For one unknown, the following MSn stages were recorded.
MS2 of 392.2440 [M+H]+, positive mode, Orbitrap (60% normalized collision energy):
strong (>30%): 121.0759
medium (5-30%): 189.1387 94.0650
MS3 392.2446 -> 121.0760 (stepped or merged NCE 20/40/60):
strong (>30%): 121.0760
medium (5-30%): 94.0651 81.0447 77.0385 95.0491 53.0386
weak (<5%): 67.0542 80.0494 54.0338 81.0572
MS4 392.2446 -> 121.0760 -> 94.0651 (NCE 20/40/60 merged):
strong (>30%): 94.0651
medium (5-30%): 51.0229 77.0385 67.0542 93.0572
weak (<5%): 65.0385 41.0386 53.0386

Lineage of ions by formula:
C23H30N5O+ -(C16H21N3O)-> C7H9N2+ -(CHN)-> C6H8N+
FORMULA: C23H29N5O
SMILES: c1cc(C(C)(C)C#N)ccc1NC(=O)NC1CCCc2cn(C3CCCC3)nc21
